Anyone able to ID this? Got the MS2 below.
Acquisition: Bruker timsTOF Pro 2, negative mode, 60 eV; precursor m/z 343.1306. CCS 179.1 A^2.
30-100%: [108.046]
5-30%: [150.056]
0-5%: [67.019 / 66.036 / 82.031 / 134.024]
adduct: [M-H]-
formula: C18H20N2O5
smiles: Oc1cc(OC)ccc1C(=O)NCCOc1cccc(NC(C)=O)c1
name: N-[2-(3-acetamidophenoxy)ethyl]-2-hydroxy-4-methoxybenzamide
